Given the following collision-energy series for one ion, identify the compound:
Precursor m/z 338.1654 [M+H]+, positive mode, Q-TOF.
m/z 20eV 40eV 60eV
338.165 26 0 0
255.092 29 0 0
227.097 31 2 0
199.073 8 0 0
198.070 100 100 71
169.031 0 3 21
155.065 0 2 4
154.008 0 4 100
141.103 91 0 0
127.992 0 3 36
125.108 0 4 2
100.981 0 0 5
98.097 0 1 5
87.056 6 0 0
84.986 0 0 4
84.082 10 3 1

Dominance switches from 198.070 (C8H12N3OS+) to 154.008 (C5H4N3OS+) across the collision energy range.
Q: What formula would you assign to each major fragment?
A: 255.092 C10H15N4O2S+, 227.097 C9H15N4OS+, 198.070 C8H12N3OS+, 154.008 C5H4N3OS+, 141.103 C7H13N2O+, 127.992 C3H2N3OS+, 84.082 C5H10N+
Q: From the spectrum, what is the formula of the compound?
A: C15H23N5O2S
Q: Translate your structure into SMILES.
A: CCC(CC)c1nnc(NC(=O)N2CC(=O)N(CC3CC3)C2)s1
Q: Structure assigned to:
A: 3-(cyclopropylmethyl)-4-oxo-N-[5-(pentan-3-yl)-1,3,4-thiadiazol-2-yl]imidazolidine-1-carboxamide
